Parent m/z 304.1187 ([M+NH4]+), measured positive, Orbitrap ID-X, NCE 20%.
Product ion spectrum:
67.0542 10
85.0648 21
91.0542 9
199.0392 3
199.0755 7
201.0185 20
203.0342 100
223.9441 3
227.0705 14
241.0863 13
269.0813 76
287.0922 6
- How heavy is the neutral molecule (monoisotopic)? 286.0841
- Neutral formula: C16H14O5
- What's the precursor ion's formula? C16H18NO5+
- What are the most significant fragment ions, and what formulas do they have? 269.0813 C16H13O4+; 227.0705 C14H11O3+; 203.0342 C11H7O4+; 201.0185 C11H5O4+; 85.0648 C5H9O+
- What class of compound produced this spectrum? Coumarins and derivatives / Furanocoumarins
- Identify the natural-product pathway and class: Shikimates and Phenylpropanoids; Coumarins; Furocoumarins
- Enter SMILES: c12oc(=O)ccc1cc1ccoc1c2OCC1OC1(C)C
- Which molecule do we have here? Heraclenin
- Reported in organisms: Prangos uloptera, Ammi majus, Stauranthus perforatus and 15 more
